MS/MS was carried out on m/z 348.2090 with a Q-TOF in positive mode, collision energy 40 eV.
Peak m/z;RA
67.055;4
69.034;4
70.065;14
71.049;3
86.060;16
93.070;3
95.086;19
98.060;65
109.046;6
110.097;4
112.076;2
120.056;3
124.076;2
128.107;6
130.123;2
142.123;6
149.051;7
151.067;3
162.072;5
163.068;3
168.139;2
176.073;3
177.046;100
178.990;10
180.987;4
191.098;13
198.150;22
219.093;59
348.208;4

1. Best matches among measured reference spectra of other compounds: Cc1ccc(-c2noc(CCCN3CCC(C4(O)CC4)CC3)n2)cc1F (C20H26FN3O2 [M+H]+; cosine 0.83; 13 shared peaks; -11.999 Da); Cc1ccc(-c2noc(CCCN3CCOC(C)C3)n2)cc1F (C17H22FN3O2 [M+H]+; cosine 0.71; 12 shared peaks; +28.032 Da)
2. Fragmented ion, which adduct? [M+H]+
3. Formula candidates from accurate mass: C16H27F2N3O3 (-0.9 ppm), C19H26FN3O2 (+2.4 ppm), C18H34ClNOS (-9.3 ppm); 28 CHNOPSFCl formulas within 10 ppm
4. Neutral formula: C19H26FN3O2
5. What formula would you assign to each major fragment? 219.093 C12H12FN2O+, 177.046 C9H6FN2O+, 98.060 C5H8NO+, 95.086 C7H11+, 86.060 C4H8NO+
6. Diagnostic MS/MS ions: 109.046 = fluorobenzyl
7. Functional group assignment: alcohol, tertiary amine, benzene ring, aryl fluoride
8. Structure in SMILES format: Cc1ccc(-c2noc(CCCN3CCCC(CO)CC3)n2)cc1F
